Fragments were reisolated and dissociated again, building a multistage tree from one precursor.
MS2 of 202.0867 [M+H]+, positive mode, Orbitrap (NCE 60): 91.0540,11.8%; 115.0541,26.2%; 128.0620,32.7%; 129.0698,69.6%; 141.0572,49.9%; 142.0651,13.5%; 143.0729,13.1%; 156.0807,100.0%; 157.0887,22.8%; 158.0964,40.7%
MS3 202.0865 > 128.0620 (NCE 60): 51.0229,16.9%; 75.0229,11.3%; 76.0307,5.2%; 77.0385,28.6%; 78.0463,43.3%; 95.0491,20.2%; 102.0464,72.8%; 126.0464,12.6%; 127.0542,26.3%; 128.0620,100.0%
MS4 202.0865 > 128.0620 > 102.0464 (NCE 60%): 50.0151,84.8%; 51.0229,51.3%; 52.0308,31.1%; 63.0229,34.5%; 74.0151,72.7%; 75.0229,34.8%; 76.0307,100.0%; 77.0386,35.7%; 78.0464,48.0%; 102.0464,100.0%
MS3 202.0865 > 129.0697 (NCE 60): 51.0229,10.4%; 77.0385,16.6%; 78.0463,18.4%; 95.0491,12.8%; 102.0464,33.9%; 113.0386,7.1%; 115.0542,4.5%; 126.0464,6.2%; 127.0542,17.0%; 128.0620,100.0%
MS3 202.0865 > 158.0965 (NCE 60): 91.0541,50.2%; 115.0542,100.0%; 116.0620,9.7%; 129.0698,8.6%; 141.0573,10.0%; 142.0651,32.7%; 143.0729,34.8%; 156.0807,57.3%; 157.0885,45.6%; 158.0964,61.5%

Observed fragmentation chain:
C12H12NO2+ -(CO2)-> C11H12N+
{"formula": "C12H11NO2", "smiles": "Cc1ccc2cc(C(=O)O)c(C)nc2c1"}
